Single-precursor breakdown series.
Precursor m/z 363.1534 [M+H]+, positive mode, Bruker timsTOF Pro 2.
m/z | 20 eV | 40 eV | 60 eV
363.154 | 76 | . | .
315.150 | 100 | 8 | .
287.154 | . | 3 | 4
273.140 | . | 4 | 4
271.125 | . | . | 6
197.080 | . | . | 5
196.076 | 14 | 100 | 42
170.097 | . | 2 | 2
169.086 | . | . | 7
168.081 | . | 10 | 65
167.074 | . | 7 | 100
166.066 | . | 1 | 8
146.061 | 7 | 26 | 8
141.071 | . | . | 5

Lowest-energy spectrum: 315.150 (C21H19N2O+) on top. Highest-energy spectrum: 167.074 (C12H9N+) on top.
- For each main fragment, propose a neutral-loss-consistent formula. 315.150 C21H19N2O+, 196.076 C13H10NO+, 168.081 C12H10N+, 167.074 C12H9N+, 146.061 C9H8NO+
- Assigned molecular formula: C22H22N2OS
- Canonical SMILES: CSCc1cccc(NC(=O)c2cccc(-c3ccccn3)c2C)c1C
